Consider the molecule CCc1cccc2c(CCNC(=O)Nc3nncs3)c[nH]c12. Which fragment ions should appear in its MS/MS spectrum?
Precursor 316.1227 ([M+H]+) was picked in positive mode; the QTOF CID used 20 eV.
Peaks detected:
- m/z=102.0124 intensity=12.8 label=C2H4N3S+
- m/z=127.9918 intensity=7.6 label=C3H2N3OS+
- m/z=172.1126 intensity=100.0 label=C12H14N+
- m/z=189.1389 intensity=16.6 label=C12H17N2+
